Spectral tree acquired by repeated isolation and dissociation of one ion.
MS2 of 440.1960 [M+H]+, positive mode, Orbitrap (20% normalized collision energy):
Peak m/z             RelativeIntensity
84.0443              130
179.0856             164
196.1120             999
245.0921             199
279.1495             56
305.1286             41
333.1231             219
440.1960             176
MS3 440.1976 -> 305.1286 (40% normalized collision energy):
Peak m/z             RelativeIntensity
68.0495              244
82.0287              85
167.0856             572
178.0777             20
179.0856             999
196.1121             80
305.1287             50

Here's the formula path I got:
C27H26N3O3+ -(C8H9NO)-> C19H17N2O2+
1. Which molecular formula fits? C27H25N3O3
2. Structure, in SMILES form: Cc1cccc(N2C(=O)NC(CCC(=O)N3Cc4ccccc4-c4ccccc4C3)C2=O)c1
